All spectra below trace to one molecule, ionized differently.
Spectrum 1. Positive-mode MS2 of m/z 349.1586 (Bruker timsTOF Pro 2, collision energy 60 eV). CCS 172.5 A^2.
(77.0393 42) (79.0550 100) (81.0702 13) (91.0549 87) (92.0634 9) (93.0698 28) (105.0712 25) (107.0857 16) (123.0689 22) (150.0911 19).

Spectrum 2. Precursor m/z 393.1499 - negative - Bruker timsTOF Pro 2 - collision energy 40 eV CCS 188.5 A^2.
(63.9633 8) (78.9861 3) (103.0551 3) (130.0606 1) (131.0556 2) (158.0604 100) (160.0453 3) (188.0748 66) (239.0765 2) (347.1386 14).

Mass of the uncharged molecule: 348.1513 from 349.1586 as [M+H]+; 348.1517 from 393.1499 as [M+HCOO]-.
FORMULA: C18H24N2O3S
FRAGMENTS: from the [M+H]+ precursor, 105.0712 C8H9+, 93.0698 C7H9+, 91.0549 C7H7+, 79.0550 C6H7+, 77.0393 C6H5+
SMILES: C=C(CNC(=O)N1CCCC2(CCS(=O)(=O)C2)C1)c1ccccc1
